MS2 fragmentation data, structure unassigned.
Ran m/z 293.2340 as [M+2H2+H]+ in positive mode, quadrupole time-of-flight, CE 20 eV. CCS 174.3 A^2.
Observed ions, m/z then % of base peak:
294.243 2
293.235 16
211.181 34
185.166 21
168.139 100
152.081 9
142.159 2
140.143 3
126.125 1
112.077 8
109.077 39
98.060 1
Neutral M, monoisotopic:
288.1950
Which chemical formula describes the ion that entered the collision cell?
C16H29N4O+
Q: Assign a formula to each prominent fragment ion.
211.181 C12H23N2O+; 168.139 C10H18NO+; 152.081 C7H10N3O+; 112.077 C6H10NO+; 109.077 C6H9N2+
Assignment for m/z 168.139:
C10H18NO+
Neutral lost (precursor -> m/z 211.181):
C4H6N2
Predicted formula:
C16H24N4O
From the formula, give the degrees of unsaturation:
7
Which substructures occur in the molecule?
urea
Give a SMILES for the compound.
C(c1cnccn1)N(C)C(=O)NC1CC1C1CCCCC1
